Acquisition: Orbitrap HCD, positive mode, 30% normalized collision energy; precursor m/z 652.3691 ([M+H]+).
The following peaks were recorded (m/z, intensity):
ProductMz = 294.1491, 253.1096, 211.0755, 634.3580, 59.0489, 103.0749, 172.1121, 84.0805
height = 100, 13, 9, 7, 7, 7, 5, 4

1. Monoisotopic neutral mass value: 651.3619
2. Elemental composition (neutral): C34H53NO11
3. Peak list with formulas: 294.1491 C19H20NO2+, 253.1096 C16H15NO2+, 211.0755 C14H11O2+
4. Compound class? Phenanthrenes and derivatives
5. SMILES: C=CCN1CCC23c4c5ccc(O)c4OC2C(OCCOCCOCCOCCOCCOCCOCCOC)CCC3(O)C1C5
6. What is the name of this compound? Naloxegol
